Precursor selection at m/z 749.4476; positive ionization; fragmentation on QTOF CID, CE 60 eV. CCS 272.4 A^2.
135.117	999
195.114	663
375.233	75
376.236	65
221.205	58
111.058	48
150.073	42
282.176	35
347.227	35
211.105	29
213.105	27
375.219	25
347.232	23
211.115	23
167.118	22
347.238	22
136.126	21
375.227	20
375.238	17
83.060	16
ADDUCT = [2M+H]+
NEUTRAL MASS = 374.2206
FORMULA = C21H30N2O4
SMILES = O=C(N1CCN(C(=O)C2(C(=O)O)CCC2)CC1)C12CC3CC(CC(C3)C1)C2
